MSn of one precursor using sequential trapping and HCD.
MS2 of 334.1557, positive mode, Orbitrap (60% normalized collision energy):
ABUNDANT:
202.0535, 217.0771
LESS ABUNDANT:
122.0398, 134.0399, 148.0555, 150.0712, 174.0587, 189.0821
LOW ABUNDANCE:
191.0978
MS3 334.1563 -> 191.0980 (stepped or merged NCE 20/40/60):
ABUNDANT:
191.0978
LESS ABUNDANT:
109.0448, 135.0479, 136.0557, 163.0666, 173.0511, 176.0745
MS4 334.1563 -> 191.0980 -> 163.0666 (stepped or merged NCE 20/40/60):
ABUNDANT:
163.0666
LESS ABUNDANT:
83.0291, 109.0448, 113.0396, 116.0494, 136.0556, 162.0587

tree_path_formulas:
C17H21FN3O3+ -(C6H9NO3)-> C11H12FN2+ -(C2H4)-> C9H8FN2+
1. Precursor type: [M+H]+
2. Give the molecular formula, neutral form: C17H20FN3O3
3. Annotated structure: CCc1c(C(=O)NCC(C)CC(=O)O)cnn1-c1ccc(F)cc1
